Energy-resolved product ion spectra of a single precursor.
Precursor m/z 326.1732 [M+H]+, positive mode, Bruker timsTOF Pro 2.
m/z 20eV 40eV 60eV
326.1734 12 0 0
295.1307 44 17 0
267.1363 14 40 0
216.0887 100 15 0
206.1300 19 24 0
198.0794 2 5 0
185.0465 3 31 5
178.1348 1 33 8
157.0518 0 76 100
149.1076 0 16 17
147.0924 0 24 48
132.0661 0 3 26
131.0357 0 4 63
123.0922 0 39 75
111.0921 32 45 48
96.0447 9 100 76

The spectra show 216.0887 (C10H10N5O+) as the strongest signal at low energy, with 157.0518 (C8H5N4+) taking its place at high energy.
1. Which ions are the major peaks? 295.1307 C15H15N6O+, 267.1363 C14H15N6+, 216.0887 C10H10N5O+, 206.1300 C11H16N3O+, 185.0465 C9H5N4O+, 178.1348 C10H16N3+, 157.0518 C8H5N4+, 149.1076 C9H13N2+
2. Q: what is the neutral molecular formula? C16H19N7O
3. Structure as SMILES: Cc1nn(C)c(C)c1C1C(Nc2ccc(C#N)nn2)CC(=O)N1C
